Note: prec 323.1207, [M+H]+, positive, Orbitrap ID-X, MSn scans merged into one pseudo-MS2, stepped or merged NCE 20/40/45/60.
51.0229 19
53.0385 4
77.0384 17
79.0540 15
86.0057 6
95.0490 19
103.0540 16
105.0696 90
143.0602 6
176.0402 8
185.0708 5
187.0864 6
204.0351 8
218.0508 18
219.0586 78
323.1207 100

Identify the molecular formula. C19H18N2OS. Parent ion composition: C19H19N2OS+. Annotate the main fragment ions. 219.0586 C11H11N2OS+; 218.0508 C11H10N2OS+; 105.0696 C8H9+; 95.0490 C6H7O+; 77.0384 C6H5+. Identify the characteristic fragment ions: 77.0384 = phenyl. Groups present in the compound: methoxy, thioether, benzene ring. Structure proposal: c1cc(-c2ccc(SCc3ccccc3C)nn2)ccc1OC.
